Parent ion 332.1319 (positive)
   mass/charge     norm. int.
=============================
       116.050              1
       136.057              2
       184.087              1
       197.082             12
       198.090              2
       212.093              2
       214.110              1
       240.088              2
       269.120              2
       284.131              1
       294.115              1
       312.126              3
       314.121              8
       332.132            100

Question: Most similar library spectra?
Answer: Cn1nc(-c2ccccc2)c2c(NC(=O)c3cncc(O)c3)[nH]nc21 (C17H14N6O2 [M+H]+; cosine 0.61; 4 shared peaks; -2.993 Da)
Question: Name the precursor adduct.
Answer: [M+H]+
Question: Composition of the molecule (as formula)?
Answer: C16H15F2N5O
Question: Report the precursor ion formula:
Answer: C16H16F2N5O+
Question: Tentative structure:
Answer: C1(C(F)F)CC1C(=O)Nc1[nH]nc2c1c(-c1ccccc1)nn2C
Question: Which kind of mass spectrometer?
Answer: Orbitrap ID-X
Question: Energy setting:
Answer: NCE 20
